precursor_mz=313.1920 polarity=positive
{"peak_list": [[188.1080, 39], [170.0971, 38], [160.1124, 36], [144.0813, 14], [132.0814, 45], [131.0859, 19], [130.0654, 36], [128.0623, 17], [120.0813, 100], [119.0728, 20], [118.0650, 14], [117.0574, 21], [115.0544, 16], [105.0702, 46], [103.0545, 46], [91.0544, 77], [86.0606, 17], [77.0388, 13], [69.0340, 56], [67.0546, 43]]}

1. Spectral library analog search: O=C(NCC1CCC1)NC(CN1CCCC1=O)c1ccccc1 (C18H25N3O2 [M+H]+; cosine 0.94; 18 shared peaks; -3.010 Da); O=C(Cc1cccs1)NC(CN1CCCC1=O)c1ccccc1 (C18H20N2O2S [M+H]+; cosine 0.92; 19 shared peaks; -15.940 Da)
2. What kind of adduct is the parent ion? [M+H]+
3. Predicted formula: C19H24N2O2
4. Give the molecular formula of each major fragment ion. 188.1080 C12H14NO+, 132.0814 C9H10N+, 120.0813 C8H10N+, 105.0702 C8H9+, 103.0545 C8H7+, 91.0544 C7H7+, 69.0340 C4H5O+, 67.0546 C5H7+
5. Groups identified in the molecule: amide, lactam, benzene ring
6. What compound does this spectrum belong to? 2-(cyclopent-2-en-1-yl)-N-[2-(2-oxopyrrolidin-1-yl)-1-phenylethyl]acetamide
7. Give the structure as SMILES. O=C(CC1C=CCC1)NC(CN1CCCC1=O)c1ccccc1
8. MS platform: Bruker timsTOF Pro 2
9. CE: 60 eV
10. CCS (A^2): 175.2
